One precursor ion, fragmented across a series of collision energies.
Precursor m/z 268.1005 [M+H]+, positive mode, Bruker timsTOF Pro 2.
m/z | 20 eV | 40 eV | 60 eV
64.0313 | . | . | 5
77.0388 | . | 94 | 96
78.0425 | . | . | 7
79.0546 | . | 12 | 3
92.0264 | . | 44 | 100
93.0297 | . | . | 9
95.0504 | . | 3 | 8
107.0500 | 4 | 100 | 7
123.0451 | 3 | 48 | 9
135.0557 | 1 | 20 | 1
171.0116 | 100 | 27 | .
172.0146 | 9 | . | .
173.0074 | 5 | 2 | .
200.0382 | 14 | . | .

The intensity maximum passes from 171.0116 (C7H7O3S+) at low energy to 92.0264 (C6H4O+) at high energy.
1. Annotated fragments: 200.0382 C8H10NO3S+; 171.0116 C7H7O3S+; 107.0500 C7H7O+; 92.0264 C6H4O+; 79.0546 C6H7+; 77.0388 C6H5+
2. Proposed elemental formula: C13H17NO3S
3. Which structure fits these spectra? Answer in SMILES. COc1ccc(S(=O)(=O)N2CC=C(C)CC2)cc1
